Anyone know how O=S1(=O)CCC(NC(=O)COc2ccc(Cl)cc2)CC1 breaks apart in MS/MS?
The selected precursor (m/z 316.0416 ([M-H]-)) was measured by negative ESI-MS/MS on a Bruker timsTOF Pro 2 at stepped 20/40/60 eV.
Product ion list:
126.012; 3 / 126.996; 100 "C6H4ClO-" / 166.991; 4 "C8H4ClO2-" / 184.018; 11 "C8H7ClNO2-" / 230.005; 4 / 258.037; 44 "C11H13ClNO2S-" / 316.042; 79 "C13H15ClNO4S-"
Collision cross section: 170.8
